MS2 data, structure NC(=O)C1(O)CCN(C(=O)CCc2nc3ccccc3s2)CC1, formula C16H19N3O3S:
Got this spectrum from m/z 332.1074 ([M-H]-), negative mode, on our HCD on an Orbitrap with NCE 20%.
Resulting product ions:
strong (>30%): 332.107 205.044 143.083
medium (5-30%): 256.020 287.086
weak (<5%): 217.044
